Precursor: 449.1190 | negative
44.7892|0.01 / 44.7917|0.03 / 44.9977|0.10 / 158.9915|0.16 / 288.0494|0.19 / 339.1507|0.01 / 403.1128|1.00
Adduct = [M+HCOO]-
Candidate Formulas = C20H21FN2O4S (+0.5 ppm), C19H19F2N4O2P (-1.4 ppm), C11H21F5N2O8 (-2.5 ppm), C15H22ClFN6O2S (+2.6 ppm), C12H26ClN4O7P (-4.9 ppm); 95 CHNOPSFCl formulas within 5 ppm
Formula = C20H21FN2O4S
Smiles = C(CCOC)NC(=O)Cn1cc(S(=O)(=O)c2ccc(F)cc2)c2ccccc21
Instrument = Orbitrap ID-X
Collision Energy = NCE 20
